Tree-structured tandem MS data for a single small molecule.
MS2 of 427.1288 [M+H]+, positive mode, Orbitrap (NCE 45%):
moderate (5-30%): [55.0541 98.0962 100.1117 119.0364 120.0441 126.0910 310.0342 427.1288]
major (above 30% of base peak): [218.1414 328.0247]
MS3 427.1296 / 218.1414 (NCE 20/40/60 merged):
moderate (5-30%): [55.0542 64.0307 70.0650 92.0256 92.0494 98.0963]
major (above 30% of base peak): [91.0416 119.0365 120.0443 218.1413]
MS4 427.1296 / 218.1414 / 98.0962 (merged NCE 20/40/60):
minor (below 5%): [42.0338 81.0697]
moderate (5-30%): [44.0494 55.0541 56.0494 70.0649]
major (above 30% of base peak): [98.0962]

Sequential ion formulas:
C20H22F3N2O3S+, minus C7H4F3O2S gives C13H18N2O+, minus C7H6NO gives C6H12N+
formula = C20H21F3N2O3S
smiles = O=C(c1ccc(NS(=O)(=O)c2cccc(C(F)(F)F)c2)cc1)N1CCCCCC1
